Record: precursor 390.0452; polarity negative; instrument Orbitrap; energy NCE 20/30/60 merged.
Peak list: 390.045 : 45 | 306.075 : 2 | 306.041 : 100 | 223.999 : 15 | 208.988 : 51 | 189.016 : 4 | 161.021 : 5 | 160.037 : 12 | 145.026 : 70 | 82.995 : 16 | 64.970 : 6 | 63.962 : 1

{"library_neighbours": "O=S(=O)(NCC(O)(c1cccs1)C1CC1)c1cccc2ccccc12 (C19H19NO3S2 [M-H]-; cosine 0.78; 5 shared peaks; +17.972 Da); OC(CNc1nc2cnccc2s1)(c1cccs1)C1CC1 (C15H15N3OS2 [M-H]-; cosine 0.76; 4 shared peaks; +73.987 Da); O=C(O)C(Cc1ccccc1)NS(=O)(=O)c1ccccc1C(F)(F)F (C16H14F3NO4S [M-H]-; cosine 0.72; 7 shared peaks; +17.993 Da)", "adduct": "[M-H]-", "candidate_formulas": "C11H22NO8PS2 (+0.1 ppm), C16H16F3NO3S2 (+0.3 ppm), C13H17F4NO4S2 (-2.7 ppm), C9H19ClF4N3O3PS (+3.9 ppm); 96 CHNOPSFCl formulas within 5 ppm", "formula": "C16H16F3NO3S2", "fragments": "64.970 HO2S-", "smiles": "O=S(=O)(NCC(O)(c1cccs1)C1CC1)c1cccc(C(F)(F)F)c1"}
